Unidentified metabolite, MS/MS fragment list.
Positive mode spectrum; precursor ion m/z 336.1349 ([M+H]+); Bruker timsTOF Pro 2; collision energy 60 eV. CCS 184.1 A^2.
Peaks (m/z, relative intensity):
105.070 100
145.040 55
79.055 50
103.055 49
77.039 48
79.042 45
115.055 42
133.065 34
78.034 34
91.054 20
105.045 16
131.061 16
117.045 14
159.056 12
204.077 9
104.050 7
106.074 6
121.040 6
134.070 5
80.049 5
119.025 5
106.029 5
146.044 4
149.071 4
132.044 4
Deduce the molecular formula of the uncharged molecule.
C19H17N3O3
Does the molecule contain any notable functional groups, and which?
amide, alcohol, benzene ring, pyridine
Compound:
N-[(1S,2R)-2-hydroxy-2,3-dihydro-1H-inden-1-yl]-5-methyl-3-(pyridin-3-yl)-1,2-oxazole-4-carboxamide
Give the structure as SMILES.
C1(NC(=O)c2c(-c3cccnc3)noc2C)c2ccccc2CC1O
